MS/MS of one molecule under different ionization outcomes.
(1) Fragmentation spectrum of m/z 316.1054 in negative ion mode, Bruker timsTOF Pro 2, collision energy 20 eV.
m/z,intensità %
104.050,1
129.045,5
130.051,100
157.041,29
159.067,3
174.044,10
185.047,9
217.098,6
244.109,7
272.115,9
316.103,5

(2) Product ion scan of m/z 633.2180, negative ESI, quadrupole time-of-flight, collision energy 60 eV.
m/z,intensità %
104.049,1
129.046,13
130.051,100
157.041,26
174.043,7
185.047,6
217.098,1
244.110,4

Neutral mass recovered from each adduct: 317.1127 from 316.1054 as [M-H]-, 317.1126 from 633.2180 as [2M-H]-.
Q: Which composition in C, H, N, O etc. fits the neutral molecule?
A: C14H15N5O4
Q: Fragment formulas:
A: from the [M-H]- precursor, 272.115 C13H14N5O2-, 185.047 C9H5N4O-, 130.051 C5H8NO3-
Q: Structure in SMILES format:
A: O=C(O)C1COCCN1C(=O)Cc1ccc(-n2cnnn2)cc1
